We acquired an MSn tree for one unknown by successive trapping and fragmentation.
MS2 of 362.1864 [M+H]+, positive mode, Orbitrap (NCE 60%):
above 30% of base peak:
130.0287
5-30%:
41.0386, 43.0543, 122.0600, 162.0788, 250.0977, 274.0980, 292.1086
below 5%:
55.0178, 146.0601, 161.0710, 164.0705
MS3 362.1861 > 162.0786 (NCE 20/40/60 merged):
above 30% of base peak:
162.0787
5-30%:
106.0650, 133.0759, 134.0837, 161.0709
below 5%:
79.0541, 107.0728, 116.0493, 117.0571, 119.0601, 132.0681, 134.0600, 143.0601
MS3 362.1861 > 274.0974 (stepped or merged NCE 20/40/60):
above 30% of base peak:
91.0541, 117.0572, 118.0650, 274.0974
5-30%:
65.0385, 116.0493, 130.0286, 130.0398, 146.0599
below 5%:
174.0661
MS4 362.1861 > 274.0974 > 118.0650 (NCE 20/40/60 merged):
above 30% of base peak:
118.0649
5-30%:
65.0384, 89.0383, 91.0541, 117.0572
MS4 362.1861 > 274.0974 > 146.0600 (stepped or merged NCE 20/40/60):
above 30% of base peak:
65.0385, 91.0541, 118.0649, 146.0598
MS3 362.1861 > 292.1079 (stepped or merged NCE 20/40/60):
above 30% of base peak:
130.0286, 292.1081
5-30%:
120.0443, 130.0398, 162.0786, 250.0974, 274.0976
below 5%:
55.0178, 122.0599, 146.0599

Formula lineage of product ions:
C22H24N3O2+ -(C13H14NO)-> C9H10N2O+
C22H24N3O2+ -(C5H12O)-> C17H12N3O+ -(C9H4N2O)-> C8H8N+
C22H24N3O2+ -(C5H12O)-> C17H12N3O+ -(C8H4N2)-> C9H8NO+
C22H24N3O2+ -(C5H10)-> C17H14N3O2+
MolecularFormula: C22H23N3O2. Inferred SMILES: CC(C)CCN1C(=O)CCc2cc(NC(=O)c3ccc(C#N)cc3)ccc21.
